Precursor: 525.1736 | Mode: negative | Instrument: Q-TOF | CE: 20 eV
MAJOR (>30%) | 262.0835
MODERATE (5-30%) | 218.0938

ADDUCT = [2M-H]-
FORMULA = C12H13N3O4
SMILES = CCc1cc(C(=O)NCc2ccc(C(=O)O)o2)n[nH]1
